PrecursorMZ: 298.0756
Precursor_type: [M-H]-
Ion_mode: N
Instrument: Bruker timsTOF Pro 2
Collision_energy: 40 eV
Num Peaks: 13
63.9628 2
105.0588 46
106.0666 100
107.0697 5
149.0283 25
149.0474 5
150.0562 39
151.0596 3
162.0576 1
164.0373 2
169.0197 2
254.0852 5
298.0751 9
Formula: C13H17NO5S
Smiles: O=C(O)c1cc(C)cc(NS(=O)(=O)C2(COC)CC2)c1
